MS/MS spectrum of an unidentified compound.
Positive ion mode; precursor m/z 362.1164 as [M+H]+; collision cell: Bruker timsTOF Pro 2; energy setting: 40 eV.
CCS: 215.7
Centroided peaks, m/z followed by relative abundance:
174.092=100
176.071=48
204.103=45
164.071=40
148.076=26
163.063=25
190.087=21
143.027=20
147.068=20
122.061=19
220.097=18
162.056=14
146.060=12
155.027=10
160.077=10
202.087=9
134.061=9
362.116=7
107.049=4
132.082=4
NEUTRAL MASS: 361.1081
PRECURSOR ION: C19H21ClNO4+
FRAGMENTS: 204.103 C12H14NO2+, 176.071 C10H10NO2+, 174.092 C11H12NO+
FORMULA: C19H20ClNO4
RDBE: 10
GROUPS: lactam; alcohol; benzene ring; aryl chloride
SMILES: Cc1ccc(Cl)c(OCC(O)COc2ccc3c(c2)CCC(=O)N3)c1
